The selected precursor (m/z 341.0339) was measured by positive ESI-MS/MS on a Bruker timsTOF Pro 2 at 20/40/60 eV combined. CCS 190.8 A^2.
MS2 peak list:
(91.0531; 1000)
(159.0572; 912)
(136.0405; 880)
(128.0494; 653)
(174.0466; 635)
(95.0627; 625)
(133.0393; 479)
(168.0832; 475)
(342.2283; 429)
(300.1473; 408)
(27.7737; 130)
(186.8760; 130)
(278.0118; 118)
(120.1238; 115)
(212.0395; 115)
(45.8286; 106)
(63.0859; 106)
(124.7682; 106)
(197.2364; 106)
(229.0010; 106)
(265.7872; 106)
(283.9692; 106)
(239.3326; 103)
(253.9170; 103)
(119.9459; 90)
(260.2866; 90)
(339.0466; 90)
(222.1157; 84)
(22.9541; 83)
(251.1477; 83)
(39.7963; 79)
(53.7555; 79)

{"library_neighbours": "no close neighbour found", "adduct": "[M+H]+", "formula": "C12H12ClF3N2O2S", "precursor_ion": "C12H13ClF3N2O2S+", "smiles": "O=S(=O)(NC1C2CNCC21)c1ccc(Cl)cc1C(F)(F)F"}
